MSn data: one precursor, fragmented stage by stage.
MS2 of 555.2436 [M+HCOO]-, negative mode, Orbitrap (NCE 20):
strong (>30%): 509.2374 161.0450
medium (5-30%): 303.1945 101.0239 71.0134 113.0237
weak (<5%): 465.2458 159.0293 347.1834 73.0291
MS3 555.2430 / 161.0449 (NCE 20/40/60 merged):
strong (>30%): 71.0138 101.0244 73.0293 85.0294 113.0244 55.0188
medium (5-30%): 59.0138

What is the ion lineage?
C27H39O12-, minus C21H30O7 gives C6H9O5-
{"formula": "C26H38O10", "smiles": "C=C1CCC2C(C)(CO)C(OC3OC(CO)C(O)C(O)C3O)CCC2(C)C1C(=O)CC1=CCOC1=O"}
